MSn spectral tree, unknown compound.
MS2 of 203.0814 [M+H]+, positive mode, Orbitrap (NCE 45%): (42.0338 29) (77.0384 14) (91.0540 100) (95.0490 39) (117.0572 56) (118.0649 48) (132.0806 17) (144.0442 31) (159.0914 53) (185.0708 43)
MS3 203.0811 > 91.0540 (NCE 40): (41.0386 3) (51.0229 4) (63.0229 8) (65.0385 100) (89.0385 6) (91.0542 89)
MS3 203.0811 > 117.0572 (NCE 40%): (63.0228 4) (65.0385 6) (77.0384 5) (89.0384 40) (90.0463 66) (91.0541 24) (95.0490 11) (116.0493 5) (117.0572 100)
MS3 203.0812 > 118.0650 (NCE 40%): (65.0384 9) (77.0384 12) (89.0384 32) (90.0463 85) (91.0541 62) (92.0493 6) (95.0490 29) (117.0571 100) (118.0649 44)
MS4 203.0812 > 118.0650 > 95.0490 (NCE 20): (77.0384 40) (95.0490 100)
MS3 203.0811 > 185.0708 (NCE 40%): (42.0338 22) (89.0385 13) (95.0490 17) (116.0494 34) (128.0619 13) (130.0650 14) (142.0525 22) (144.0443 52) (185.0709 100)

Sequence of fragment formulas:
C11H11N2O2+ -(H2O)-> C11H9N2O+
Q: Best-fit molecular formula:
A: C11H10N2O2
Q: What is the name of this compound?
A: 3-methyl-1-phenyl-1H-pyrazole-4-carboxylic acid
Q: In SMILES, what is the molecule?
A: Cc1nn(-c2ccccc2)cc1C(=O)O
